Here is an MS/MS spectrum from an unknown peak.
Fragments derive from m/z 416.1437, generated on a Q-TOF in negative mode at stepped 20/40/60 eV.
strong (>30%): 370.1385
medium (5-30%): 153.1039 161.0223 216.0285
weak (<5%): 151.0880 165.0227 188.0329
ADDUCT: [M+HCOO]-
FORMULA: C17H20F3N3O3
GROUPS: lactam, urea, benzene ring, piperidine, aryl fluoride
SMILES: CN1CC2C(CCCN2C(=O)NCc2ccc(OC(F)F)c(F)c2)C1=O
